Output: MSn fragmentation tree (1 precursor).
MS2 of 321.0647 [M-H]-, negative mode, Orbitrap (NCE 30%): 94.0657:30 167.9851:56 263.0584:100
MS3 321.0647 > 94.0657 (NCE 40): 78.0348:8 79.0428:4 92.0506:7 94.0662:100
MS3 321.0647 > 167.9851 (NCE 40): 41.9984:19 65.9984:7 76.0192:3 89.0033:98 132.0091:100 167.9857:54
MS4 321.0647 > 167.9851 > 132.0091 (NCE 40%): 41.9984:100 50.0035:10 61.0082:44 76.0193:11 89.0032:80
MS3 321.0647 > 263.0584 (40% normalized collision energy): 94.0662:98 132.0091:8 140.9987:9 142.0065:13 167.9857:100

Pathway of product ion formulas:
C15H14ClN2O4- -(C9H6ClNO4)-> C6H8N-
C15H14ClN2O4- -(C8H11NO2)-> C7H3ClNO2- -(ClH)-> C7H2NO2-
C15H14ClN2O4- -(C2H2O2)-> C13H12ClN2O2-
Which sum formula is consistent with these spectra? C15H15ClN2O4. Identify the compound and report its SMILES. Cc1cc(C(=O)Nc2ccc(OCC(=O)O)c(Cl)c2)c(C)[nH]1.
